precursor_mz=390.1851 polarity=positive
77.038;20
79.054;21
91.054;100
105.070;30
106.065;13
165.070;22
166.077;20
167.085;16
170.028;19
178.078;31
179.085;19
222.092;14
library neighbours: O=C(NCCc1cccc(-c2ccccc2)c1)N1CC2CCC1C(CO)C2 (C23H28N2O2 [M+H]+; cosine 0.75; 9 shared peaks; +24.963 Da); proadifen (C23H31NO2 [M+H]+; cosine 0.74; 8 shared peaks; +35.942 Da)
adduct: [M+H]+
candidate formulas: C20H27N3O3S (+1.3 ppm), C17H34ClF2NS2 (-2.8 ppm), C14H30Cl2FN5O2 (+4.5 ppm), C17H29Cl2N5O (+7.5 ppm); 89 CHNOPSFCl formulas within 10 ppm
formula: C20H27N3O3S
fragments: 170.028 C7H8NO2S+; 106.065 C7H8N+; 105.070 C8H9+; 91.054 C7H7+; 79.054 C6H7+; 77.038 C6H5+
diagnostic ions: 91.054 = benzyl/tropylium, 77.038 = phenyl
smiles: CC(C)C(CNC(=O)NCc1cccc(S(N)(=O)=O)c1)Cc1ccccc1
instrument: Bruker timsTOF Pro 2
collision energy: 60 eV
ccs: 186.9
